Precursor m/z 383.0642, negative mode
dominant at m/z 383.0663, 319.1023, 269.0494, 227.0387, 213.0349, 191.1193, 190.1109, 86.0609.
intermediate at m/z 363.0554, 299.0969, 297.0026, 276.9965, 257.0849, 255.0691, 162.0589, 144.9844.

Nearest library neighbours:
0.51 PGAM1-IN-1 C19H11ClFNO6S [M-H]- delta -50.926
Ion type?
[M-H]-
Empirical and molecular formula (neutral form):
C17H18ClFN2O3S
Propose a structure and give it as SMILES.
CCN(Cc1cccc(NS(=O)(=O)c2cccc(Cl)c2F)c1)C(C)=O
Instrument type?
Bruker timsTOF Pro 2
Collision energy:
40 eV
CCS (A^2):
185.7
